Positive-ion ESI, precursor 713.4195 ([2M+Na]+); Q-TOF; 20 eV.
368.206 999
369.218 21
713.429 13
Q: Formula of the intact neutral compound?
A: C18H27N5O2
Q: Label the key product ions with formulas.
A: 368.206 C18H27N5NaO2+
